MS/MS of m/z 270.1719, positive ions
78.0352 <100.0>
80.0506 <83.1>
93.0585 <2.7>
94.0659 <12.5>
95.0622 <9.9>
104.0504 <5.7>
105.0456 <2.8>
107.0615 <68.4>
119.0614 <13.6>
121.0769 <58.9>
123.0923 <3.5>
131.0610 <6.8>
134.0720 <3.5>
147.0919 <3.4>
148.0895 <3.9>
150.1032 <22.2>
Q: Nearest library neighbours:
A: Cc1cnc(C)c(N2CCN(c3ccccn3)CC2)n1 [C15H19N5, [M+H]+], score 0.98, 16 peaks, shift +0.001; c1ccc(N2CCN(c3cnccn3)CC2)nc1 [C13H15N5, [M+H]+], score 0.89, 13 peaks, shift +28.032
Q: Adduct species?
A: [M+H-H2O]+
Q: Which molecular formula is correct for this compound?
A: C15H21N5O
Q: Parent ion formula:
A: C15H20N5+
Q: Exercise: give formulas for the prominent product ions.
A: 107.0615 C6H7N2+; 80.0506 C5H6N+; 78.0352 C5H4N+
Q: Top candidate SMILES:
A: CCn1cc(C2OCCC2CNc2ncc(C)cn2)cn1
Q: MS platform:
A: Bruker timsTOF Pro 2
Q: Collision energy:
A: 60 eV
Q: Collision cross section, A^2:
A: 166.7
